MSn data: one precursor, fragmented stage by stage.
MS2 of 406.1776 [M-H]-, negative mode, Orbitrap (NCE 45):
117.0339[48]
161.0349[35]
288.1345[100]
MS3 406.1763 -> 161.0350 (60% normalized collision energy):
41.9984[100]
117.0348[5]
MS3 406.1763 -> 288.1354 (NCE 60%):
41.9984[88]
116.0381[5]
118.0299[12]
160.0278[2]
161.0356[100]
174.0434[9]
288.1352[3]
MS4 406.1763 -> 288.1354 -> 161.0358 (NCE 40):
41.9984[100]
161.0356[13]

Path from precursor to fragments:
C23H24N3O4- -(C15H19NO2)-> C8H5N2O2-
C23H24N3O4- -(C8H6O)-> C15H18N3O3- -(C7H13NO)-> C8H5N2O2-
- Neutral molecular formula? C23H25N3O4
- Inferred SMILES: O=C(Nc1ccccc1C(=O)NCCCN1CCOCC1)c1cc2ccccc2o1
- Compound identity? N-(2-{[3-(morpholin-4-yl)propyl]carbamoyl}phenyl)-1-benzofuran-2-carboxamide
